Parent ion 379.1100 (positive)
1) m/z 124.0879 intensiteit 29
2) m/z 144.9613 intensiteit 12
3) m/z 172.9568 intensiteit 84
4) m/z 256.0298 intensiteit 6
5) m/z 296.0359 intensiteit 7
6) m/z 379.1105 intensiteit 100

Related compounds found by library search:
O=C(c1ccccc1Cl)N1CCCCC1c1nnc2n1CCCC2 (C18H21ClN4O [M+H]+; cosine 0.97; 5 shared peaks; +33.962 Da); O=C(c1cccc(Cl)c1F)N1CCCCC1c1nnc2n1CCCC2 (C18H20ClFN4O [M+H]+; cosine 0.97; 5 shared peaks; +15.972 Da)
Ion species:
[M+H]+
Neutral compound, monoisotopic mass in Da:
378.1014
What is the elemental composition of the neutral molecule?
C18H20Cl2N4O
Exercise: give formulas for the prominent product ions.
256.0298 C12H12Cl2NO+; 172.9568 C7H3Cl2O+; 144.9613 C6H3Cl2+; 124.0879 C6H10N3+
Neutral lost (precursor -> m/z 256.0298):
C6H9N3
SMILES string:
c1(C(=O)N2CCCCC2c2nnc3n2CCCC3)cc(Cl)ccc1Cl
Which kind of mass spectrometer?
Bruker timsTOF Pro 2
Which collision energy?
stepped 20/40/60 eV
CCS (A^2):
187.1
